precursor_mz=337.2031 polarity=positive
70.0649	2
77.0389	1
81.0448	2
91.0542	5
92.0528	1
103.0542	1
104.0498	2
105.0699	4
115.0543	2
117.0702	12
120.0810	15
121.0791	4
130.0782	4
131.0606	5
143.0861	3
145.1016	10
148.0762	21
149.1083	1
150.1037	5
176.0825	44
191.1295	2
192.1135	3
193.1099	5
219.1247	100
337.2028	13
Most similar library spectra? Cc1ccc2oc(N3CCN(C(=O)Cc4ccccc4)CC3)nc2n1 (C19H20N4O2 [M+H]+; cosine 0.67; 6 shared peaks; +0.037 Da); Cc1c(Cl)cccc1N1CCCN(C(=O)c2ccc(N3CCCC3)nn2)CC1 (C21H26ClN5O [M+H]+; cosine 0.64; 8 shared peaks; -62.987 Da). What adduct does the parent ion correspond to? [M+H]+. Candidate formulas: C17H25FN4O2 (-1.0 ppm), C20H24N4O (+2.4 ppm), C10H25FN10S (-3.0 ppm); 25 CHNOPSFCl formulas within 10 ppm. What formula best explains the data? C20H24N4O. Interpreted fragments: 219.1247 C11H15N4O+, 176.0825 C9H10N3O+, 145.1016 C11H13+, 117.0702 C9H9+, 91.0542 C7H7+. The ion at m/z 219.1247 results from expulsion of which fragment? C9H10. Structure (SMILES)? CC1(c2ccccc2)CC(NC(=O)c2ccc(N3CCCC3)nn2)C1. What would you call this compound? N-(3-methyl-3-phenylcyclobutyl)-6-(pyrrolidin-1-yl)pyridazine-3-carboxamide. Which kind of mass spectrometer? Bruker timsTOF Pro 2. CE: 40 eV. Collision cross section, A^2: 198.0.
